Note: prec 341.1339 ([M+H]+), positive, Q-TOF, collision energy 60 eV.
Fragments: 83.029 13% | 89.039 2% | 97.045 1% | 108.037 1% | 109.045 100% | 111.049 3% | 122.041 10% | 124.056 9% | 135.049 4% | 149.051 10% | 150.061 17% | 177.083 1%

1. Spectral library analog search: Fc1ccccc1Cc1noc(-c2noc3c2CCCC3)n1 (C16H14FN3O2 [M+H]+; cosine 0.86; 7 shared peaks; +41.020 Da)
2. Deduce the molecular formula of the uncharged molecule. C16H21FN2O3S
3. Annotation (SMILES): c1cc(F)ccc1Cc1noc(C(C)S(=O)(=O)CCC(C)C)n1
4. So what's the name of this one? 3-[(4-fluorophenyl)methyl]-5-[1-(3-methylbutanesulfonyl)ethyl]-1,2,4-oxadiazole
